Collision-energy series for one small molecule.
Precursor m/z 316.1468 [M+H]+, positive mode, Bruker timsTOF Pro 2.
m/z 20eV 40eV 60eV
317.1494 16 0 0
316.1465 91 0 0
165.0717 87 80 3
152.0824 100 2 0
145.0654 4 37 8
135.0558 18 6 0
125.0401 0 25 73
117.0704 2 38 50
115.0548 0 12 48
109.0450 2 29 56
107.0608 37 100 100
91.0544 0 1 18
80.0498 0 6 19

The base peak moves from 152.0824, C7H10N3O+, at the lowest energy to 107.0608, C6H7N2+, at the highest.
FORMULA: C17H18FN3O2
SMILES: Nc1ccc(CC(=O)NC2CCCOc3c(F)cccc32)nc1
